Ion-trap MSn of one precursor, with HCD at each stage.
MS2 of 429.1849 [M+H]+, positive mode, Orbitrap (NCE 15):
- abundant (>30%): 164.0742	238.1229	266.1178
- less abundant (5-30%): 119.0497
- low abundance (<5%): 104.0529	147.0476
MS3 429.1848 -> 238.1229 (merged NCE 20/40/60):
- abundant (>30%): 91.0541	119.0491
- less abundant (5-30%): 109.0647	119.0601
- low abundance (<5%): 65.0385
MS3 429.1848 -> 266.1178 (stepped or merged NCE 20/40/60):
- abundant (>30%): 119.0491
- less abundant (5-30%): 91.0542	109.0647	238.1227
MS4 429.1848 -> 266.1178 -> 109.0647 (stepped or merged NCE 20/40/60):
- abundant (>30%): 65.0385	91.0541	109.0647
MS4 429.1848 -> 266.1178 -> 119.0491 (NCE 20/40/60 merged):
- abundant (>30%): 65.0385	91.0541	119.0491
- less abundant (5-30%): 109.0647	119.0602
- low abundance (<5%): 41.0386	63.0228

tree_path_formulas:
C23H29N2O4S+ -(C7H13NO3S)-> C16H16NO+
C23H29N2O4S+ -(C6H13NO2S)-> C17H16NO2+ -(C9H9NO)-> C8H7O+
Write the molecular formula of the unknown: C23H28N2O4S. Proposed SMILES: COC(=O)C(CCSC)NC(=O)C(Cc1ccccc1)NC(=O)c1ccc(C)cc1.
